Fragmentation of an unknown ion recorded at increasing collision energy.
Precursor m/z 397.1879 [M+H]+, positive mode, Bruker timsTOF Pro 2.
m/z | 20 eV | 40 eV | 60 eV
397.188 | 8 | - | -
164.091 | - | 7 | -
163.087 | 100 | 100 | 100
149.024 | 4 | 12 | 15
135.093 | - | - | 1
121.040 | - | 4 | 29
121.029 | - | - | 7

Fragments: 163.087 C9H11N2O+; 149.024 C8H5O3+; 121.040 C6H5N2O+
Formula: C21H24N4O4
Smiles: CC1CCn2ncc(C(=O)N3CCN(C(=O)c4ccc5c(c4)OCO5)CC3)c2C1
